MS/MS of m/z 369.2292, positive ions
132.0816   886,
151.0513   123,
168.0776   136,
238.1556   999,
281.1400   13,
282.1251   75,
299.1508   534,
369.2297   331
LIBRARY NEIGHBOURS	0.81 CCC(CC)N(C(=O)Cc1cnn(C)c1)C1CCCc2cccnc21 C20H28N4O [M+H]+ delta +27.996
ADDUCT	[M+H]+
FORMULA	C21H28N4O2
FRAGMENTS	299.1508 C16H19N4O2+; 238.1556 C12H20N3O2+; 168.0776 C7H10N3O2+; 151.0513 C7H7N2O2+; 132.0816 C9H10N+
SMILES	O1CCCn2nc(C(=O)N(C(CC)CC)C3CCCc4cccnc43)cc21
INSTRUMENT	Bruker timsTOF Pro 2
COLLISION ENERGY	20 eV
CCS	189.1
